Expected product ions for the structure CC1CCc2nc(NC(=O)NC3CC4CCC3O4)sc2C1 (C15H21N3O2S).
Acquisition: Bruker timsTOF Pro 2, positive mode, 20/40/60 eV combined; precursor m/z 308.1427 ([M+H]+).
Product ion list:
mz 93.071 abund 3
mz 113.017 abund 2
mz 114.092 abund 5
mz 127.033 abund 21
mz 153.013 abund 3
mz 169.080 abund 100
mz 195.059 abund 26
mz 308.144 abund 54
CCS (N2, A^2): 171.5
